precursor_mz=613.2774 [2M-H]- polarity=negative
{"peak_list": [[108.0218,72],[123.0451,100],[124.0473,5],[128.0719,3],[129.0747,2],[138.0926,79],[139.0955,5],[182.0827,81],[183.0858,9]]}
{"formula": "C16H21NO5", "smiles": "COc1ccccc1OCCC(=O)N1CCCC(C(=O)O)C1", "name": "1-[3-(2-methoxyphenoxy)propanoyl]piperidine-3-carboxylic acid", "instrument": "Bruker timsTOF Pro 2", "collision_energy": "60 eV", "ccs": "240.4"}
